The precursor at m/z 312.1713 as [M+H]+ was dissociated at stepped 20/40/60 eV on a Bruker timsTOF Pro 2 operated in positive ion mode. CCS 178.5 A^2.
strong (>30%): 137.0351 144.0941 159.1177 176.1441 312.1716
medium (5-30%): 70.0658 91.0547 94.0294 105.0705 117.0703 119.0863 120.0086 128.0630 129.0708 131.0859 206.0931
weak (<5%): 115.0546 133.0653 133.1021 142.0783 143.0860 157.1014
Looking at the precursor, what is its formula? C18H22N3O2+. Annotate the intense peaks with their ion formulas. 176.1441 C12H18N+; 159.1177 C12H15+; 144.0941 C11H12+; 137.0351 C6H5N2O2+; 129.0708 C10H9+. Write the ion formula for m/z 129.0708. C10H9+. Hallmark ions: 70.0658 = pyrrolinium (proline/pyrrolidine immonium). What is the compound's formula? C18H21N3O2. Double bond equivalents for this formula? 10. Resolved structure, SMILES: Cc1ccc(C2CCCN2C(=O)c2cc(C(N)=O)c[nH]2)cc1C.
